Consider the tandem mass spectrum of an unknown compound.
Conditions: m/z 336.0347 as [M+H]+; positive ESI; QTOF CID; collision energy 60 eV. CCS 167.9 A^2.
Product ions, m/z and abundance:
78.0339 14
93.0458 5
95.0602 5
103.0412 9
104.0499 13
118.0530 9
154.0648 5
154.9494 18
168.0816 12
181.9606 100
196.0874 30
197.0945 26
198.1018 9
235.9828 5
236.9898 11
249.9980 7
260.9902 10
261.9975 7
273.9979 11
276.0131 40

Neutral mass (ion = [M+H]+): 336.0347 - 1.0073 = 335.0274 Da.
The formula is C14H14BrN3O2 (+1.4 ppm, RDBE 9).
Here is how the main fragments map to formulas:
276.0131 C12H11BrN3+, loss of C2H4O2
273.9979 C12H9BrN3+, loss of C2H6O2
198.1018 C12H12N3+, loss of C2H3BrO2
196.0874 C12H10N3+, loss of C2H5BrO2
154.9494 C6H4Br+, loss of C8H11N3O2
Product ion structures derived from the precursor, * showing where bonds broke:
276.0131 *C1CCc2nnc(-c3cccc(Br)c3)n2C1
273.9979 *C1CCc2nnc(-c3cccc(Br)c3)n2C1
198.1018 *c1cccc(-c2nnc3n2CC(*)CC3)c1
196.0874 *c1cccc(-c2nnc3n2CC(*)CC3)c1
The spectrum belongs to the C14H14BrN3O2 compound COC(=O)C1CCc2nnc(-c3cccc(Br)c3)n2C1.
